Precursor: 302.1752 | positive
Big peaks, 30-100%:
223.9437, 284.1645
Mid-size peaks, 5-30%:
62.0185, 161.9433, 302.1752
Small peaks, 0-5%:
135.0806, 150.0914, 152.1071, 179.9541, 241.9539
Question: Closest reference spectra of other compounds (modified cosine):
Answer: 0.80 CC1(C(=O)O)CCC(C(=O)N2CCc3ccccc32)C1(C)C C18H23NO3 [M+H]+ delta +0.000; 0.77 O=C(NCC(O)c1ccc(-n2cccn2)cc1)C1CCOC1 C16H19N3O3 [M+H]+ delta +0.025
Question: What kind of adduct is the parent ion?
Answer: [M+H]+
Question: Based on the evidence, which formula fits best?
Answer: C18H23NO3
Question: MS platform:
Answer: Orbitrap ID-X
Question: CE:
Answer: 15% (normalized)
